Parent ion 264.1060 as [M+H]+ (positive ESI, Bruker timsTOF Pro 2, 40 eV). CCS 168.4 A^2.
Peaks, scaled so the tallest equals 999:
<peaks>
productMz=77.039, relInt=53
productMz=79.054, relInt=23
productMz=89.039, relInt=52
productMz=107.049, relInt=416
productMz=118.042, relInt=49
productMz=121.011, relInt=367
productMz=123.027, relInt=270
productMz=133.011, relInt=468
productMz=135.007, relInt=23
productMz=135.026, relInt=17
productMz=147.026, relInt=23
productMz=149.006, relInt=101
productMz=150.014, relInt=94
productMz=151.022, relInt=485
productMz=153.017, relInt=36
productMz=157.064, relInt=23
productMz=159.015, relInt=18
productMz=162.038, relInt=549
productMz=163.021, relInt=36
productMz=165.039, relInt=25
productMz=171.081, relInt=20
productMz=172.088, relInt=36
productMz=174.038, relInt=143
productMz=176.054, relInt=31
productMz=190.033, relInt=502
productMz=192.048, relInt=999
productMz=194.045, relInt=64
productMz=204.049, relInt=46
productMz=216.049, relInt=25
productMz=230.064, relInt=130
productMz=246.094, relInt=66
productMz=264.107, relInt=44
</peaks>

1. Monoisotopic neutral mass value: 263.0980
2. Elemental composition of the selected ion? C14H18NO2S+
3. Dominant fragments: 192.048 C10H10NOS+; 190.033 C10H8NOS+; 162.038 C9H8NS+
4. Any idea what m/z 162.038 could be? C9H8NS+
5. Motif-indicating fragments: 77.039 = phenyl
6. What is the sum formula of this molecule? C14H17NO2S
7. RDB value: 7
8. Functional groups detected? alcohol, benzene ring, thiazole
9. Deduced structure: Cc1nc(-c2ccc(OCC(C)(C)O)cc2)cs1
